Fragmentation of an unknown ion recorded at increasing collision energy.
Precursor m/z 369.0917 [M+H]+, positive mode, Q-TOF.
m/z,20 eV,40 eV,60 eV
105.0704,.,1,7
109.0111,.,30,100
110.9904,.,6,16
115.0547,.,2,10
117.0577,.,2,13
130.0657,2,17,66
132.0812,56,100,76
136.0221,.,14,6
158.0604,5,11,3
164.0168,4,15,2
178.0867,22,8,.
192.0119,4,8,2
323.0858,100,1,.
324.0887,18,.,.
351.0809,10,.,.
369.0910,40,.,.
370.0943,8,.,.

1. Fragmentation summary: 351.0809 C19H15N2O3S+, 323.0858 C18H15N2O2S+, 178.0867 C10H12NO2+, 164.0168 C8H6NOS+, 158.0604 C10H8NO+, 136.0221 C7H6NS+, 132.0812 C9H10N+, 130.0657 C9H8N+
2. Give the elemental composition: C19H16N2O4S
3. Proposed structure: O=C(O)C1Cc2ccccc2CN1C(=O)Cc1coc(-c2cccs2)n1
4. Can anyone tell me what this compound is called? 2-{2-[2-(thiophen-2-yl)-1,3-oxazol-4-yl]acetyl}-1,2,3,4-tetrahydroisoquinoline-3-carboxylic acid
